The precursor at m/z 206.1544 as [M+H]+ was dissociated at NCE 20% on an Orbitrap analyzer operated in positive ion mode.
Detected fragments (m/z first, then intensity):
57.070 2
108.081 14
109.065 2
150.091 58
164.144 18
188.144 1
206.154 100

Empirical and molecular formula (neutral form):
C13H19NO
Top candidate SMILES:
CCCCc1ccc(NC(C)=O)c(C)c1
